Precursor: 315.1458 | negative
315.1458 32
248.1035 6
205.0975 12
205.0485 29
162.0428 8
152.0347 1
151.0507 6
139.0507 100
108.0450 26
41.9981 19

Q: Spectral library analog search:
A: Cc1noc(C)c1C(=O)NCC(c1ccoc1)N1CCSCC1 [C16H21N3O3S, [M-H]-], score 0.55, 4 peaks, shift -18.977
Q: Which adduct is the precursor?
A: [M-H]-
Q: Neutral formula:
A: C16H20N4O3
Q: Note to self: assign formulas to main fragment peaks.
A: 139.0507 C6H7N2O2-; 108.0450 C6H6NO-; 41.9981 CNO-
Q: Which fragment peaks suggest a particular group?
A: 41.9981 = cyanate
Q: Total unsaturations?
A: 9
Q: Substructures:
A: amide, pyridine
Q: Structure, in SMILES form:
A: CC(C)C(NC(=O)c1cccc(=O)n1C)c1nc(C2CC2)no1
Q: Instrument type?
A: Orbitrap ID-X
Q: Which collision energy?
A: 20% (normalized)
